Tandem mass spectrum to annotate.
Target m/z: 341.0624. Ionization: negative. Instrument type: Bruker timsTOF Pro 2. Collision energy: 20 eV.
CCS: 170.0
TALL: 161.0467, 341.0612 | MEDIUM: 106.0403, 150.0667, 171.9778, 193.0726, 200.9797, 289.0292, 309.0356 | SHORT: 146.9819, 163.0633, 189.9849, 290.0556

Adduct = [M-H]-
Neutral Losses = CH4O (methanol) to 309.0356
Formula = C14H13ClF2N4O2
Smiles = COC1CC(c2ncn[nH]2)N(C(=O)c2cc(F)c(F)cc2Cl)C1
